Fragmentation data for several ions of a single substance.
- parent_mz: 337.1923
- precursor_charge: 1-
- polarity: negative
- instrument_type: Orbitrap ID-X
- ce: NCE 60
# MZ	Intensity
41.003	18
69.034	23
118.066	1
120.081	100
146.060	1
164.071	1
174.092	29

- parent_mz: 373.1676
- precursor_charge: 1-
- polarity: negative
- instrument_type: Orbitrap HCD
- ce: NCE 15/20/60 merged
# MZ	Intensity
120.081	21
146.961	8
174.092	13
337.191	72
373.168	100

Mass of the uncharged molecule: 338.1996 from 337.1923 as [M-H]-, 338.1982 from 373.1676 as [M+Cl]-.
Formula	C21H26N2O2
Fragments	from the [M-H]- precursor, 69.034 C4H5O-; 41.003 C2HO-
Smiles	Cc1ccc(NC(=O)CCCC(=O)Nc2ccc(C)c(C)c2)cc1C
